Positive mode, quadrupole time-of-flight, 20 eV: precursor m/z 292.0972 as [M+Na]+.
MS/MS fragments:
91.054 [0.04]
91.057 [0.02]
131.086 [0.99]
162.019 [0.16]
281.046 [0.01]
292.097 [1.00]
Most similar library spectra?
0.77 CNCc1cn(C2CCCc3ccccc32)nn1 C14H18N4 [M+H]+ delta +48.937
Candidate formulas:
C13H19NO3S (-2.2 ppm), C13H16FNO4 (+6.1 ppm), C8H14F3N5O2 (-7.4 ppm), C10H18ClF2N3O (-9.9 ppm), C7H17FN5O3P (+9.9 ppm); 19 CHNOPSFCl formulas within 10 ppm
From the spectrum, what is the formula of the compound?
C13H19NO3S
Major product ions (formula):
162.019 C3H9NNaO3S+, 131.086 C10H11+, 91.054 C7H7+
What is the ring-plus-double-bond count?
5
Proposed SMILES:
C1(C(NS(=O)(=O)CCOC)c2ccccc2)CC1
